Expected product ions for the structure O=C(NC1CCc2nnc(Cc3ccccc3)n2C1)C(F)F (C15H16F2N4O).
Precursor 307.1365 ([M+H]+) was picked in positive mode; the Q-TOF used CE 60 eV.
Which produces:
77.040 | 0.11; 78.035 | 0.08; 79.055 | 0.04; 80.051 | 0.11; 91.055 | 0.51; 93.046 | 0.06; 95.049 | 0.11; 106.066 | 0.06; 107.062 | 0.05; 108.056 | 0.04; 133.066 | 0.05; 134.072 | 1.00; 161.083 | 0.11; 173.095 | 0.11; 186.103 | 0.05; 212.119 | 0.07
Ion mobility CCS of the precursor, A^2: 167.9
